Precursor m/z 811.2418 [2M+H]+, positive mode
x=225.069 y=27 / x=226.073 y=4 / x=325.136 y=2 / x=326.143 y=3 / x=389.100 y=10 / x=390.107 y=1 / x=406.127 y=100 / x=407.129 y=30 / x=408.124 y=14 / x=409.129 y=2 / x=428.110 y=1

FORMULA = C19H23N3O3S2
FRAGMENTS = 225.069 C10H13N2O2S+
SMILES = C1CCN(C(=O)CN2c3ccc(S(N)(=O)=O)cc3CC2C)C1c1cccs1
INSTRUMENT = Bruker timsTOF Pro 2
COLLISION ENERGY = 40 eV
CCS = 269.1
